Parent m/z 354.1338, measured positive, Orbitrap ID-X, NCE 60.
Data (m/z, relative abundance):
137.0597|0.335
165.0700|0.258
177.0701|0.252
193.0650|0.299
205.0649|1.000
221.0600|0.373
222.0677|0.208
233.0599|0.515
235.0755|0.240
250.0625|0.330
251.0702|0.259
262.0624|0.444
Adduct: [M+H]+. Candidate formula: C20H19NO5. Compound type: Indanones. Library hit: Parfumine. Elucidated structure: COc1cc2c(cc1O)C1(Cc3ccc4c(c3C1=O)OCO4)N(C)CC2.
